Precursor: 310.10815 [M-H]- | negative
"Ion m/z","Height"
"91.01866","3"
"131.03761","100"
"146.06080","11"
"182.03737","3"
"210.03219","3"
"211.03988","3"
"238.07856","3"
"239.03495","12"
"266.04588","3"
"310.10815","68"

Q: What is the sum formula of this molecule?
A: C18H17NO4
Q: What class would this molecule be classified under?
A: Phenol ethers
Q: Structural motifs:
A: phenol, methoxy, benzene ring
Q: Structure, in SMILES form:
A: CCOc1ccc(-c2oncc2-c2ccc(OC)cc2)c(O)c1
Q: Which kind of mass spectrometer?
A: Orbitrap ID-X, MSn scans merged into one pseudo-MS2
Q: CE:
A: NCE 20/30/40/60 merged
